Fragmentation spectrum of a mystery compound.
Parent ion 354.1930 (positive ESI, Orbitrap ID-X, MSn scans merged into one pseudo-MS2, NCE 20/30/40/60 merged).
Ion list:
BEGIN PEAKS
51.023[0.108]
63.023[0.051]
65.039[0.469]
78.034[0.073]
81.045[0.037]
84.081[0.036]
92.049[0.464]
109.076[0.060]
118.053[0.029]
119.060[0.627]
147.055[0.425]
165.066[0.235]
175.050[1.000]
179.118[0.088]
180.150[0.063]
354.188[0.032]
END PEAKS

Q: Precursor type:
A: [M+H]+
Q: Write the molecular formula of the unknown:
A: C19H23N5O2
Q: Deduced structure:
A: CCn1cc(C2CCN(C(=O)c3ccc4[nH]c(=O)n(C)c4c3)CC2)cn1
